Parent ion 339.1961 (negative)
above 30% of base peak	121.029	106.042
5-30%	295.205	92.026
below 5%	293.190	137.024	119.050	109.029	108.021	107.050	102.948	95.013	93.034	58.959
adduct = [M-H]-
formula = C22H28O3
smiles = CCCCCCCc1ccc(CCc2cccc(O)c2C(=O)O)cc1
instrument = Orbitrap ID-X
collision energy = NCE 60%
